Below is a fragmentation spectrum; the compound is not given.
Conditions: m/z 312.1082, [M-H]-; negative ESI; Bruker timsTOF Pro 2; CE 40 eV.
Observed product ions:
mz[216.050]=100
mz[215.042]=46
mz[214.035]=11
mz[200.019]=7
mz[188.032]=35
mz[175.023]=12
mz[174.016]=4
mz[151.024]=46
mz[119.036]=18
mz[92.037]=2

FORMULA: C13H14F3N5O
SMILES: Cc1cc(NC2C=CC(CO)C2)n2nc(C(F)(F)F)nc2n1
